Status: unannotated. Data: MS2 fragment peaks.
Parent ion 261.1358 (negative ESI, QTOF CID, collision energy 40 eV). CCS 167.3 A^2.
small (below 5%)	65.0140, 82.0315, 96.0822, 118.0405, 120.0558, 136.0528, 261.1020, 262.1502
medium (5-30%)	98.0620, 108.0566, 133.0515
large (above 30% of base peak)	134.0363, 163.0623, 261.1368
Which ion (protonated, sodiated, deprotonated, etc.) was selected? [M-H]-. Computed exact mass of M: 262.1430. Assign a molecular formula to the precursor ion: C13H17N4O2-. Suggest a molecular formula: C13H18N4O2. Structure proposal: Cc1nnccc1NC(=O)N1CC2(CCCOC2)C1.
